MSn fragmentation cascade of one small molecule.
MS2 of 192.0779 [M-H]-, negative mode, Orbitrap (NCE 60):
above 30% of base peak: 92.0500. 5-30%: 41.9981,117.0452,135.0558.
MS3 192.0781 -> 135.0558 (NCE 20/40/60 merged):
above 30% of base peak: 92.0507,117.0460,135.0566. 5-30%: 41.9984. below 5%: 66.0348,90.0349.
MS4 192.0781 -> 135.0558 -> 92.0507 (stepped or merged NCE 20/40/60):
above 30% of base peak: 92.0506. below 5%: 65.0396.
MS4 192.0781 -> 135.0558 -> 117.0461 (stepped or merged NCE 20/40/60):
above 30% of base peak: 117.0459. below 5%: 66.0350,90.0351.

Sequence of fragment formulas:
C9H10N3O2- -(C2H3NO)-> C7H7N2O- -(CHNO)-> C6H6N-
C9H10N3O2- -(C2H3NO)-> C7H7N2O- -(H2O)-> C7H5N2-
FORMULA	C9H11N3O2
SMILES	NCC(=O)Nc1ccc(C(N)=O)cc1
NAME	4-(2-aminoacetamido)benzamide
